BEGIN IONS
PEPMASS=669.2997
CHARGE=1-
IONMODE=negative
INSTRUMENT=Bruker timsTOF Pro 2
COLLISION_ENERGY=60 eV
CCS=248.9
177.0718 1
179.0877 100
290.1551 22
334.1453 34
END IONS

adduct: [2M-H]-
formula: C18H22FNO4
groups: carboxylic acid; amide; benzene ring; piperidine; aryl fluoride
smiles: O=C(O)C1CCCN(C(=O)C2(c3cccc(F)c3)CCOCC2)C1
